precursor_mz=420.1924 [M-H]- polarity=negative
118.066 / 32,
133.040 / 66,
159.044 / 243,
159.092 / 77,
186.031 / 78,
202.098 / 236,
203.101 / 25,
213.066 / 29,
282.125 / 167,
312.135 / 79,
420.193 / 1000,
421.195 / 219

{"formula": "C24H27N3O4", "name": "4-(benzyloxy)-N-{4-[3-(propan-2-yl)-1,2,4-oxadiazol-5-yl]phenyl}oxane-4-carboxamide", "smiles": "C1COCCC1(OCc1ccccc1)C(=O)Nc1ccc(-c2nc(C(C)C)no2)cc1", "instrument": "Bruker timsTOF Pro 2", "collision_energy": "20/40/60 eV combined", "ccs": "216.5"}
